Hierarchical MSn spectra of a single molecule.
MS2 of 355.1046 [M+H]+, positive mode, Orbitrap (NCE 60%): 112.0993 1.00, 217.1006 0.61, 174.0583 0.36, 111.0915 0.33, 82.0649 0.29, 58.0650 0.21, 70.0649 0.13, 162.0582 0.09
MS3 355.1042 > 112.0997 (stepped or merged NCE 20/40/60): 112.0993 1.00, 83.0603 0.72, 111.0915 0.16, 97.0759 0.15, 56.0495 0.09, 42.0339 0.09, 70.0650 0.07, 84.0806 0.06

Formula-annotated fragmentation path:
C12H18F3N4O3S+ -(C6H6F3N2O3S)-> C6H12N2+
{"formula": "C12H17F3N4O3S", "smiles": "O=S(=O)(C1CC1)N1CCCN(Cc2nnc(C(F)(F)F)o2)CC1", "name": "1-(cyclopropanesulfonyl)-4-{[5-(trifluoromethyl)-1,3,4-oxadiazol-2-yl]methyl}-1,4-diazepane"}
